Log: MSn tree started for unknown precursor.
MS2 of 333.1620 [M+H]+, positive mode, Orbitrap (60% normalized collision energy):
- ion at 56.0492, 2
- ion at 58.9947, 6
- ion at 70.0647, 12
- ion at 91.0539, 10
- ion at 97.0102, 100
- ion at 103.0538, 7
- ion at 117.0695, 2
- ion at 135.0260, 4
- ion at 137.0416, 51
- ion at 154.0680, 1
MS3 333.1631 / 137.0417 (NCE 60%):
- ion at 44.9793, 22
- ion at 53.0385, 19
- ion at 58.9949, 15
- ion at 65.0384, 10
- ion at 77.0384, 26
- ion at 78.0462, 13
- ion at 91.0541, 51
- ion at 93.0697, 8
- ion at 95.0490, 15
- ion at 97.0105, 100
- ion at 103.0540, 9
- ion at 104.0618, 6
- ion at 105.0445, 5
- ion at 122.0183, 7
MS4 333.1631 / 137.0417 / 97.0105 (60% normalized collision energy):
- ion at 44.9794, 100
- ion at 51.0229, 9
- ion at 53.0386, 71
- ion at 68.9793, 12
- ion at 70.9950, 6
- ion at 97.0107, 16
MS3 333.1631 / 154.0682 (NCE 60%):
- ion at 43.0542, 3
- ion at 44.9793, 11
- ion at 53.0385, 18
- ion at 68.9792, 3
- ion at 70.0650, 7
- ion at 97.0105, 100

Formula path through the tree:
C18H25N2O2S+, minus C10H16N2O2 gives C8H9S+, minus C3H4 gives C5H5S+
C18H25N2O2S+, minus C10H13NO2 gives C8H12NS+
Formula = C18H24N2O2S
Smiles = CC(O)(CNC(=O)NCCCc1ccccc1)Cc1ccsc1
Name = 3-{2-hydroxy-2-[(thiophen-3-yl)methyl]propyl}-1-(3-phenylpropyl)urea
